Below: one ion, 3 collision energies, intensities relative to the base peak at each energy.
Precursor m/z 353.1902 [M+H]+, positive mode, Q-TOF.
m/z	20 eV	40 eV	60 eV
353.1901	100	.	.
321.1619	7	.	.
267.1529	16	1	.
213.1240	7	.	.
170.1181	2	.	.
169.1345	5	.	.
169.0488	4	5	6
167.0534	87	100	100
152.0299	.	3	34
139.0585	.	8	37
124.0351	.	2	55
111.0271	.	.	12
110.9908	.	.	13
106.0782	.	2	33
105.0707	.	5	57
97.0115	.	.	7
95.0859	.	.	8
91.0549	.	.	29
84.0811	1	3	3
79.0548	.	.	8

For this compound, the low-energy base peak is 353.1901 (C18H29N2O3S+) and the high-energy base peak is 167.0534 (C9H11OS+).
{"formula": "C18H28N2O3S", "smiles": "COCCC(=O)N1CCC(NC(=O)c2ccc(C(C)(C)C)s2)CC1"}
